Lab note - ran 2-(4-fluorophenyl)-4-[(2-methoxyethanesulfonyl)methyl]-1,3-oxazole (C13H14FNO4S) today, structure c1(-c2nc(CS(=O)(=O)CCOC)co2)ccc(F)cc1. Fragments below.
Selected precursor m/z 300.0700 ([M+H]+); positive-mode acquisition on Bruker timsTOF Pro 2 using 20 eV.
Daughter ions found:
| 121.045 | 144 |
| 148.056 | 196 | <C9H7FN+>
| 176.051 | 999 | <C10H7FNO+>
| 300.070 | 150 | <C13H15FNO4S+>
Collision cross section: 163.6
